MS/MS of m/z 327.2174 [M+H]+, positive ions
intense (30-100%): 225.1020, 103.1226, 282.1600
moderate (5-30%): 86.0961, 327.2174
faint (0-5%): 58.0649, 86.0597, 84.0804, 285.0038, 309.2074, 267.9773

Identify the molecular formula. C19H26N4O
What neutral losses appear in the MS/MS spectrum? C2H7N (dimethylamine or ethylamine) to 282.1600
Which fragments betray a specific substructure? 58.0649 = dimethyliminium
Rings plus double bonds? 9
Annotation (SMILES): CN(C)CCCNC(=O)c1ccccc1-c1n[nH]c2c1CCCC2
Instrument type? Orbitrap ID-X
CE: 30% (normalized)
